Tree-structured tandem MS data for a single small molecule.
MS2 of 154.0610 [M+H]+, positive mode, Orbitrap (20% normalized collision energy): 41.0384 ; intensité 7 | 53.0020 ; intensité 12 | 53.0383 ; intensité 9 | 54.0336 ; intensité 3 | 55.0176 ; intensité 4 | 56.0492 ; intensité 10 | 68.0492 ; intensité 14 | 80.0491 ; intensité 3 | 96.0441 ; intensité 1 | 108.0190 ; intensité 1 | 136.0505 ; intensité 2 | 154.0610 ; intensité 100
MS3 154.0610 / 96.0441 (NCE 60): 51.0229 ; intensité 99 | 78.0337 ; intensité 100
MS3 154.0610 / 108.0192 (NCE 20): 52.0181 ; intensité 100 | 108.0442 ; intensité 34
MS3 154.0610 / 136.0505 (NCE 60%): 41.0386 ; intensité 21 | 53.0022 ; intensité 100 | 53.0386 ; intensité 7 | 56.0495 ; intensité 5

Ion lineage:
C6H8N3O2+, minus CH2N2O gives C5H6NO+
C6H8N3O2+, minus C2H6O gives C4H2N3O+
C6H8N3O2+, minus H2O gives C6H6N3O+
Which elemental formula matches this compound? C6H7N3O2. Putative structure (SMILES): O=C(O)c1cn(C2CC2)nn1. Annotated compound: 1-Cyclopropyl-1H-1,2,3-triazole-4-carboxylic acid.
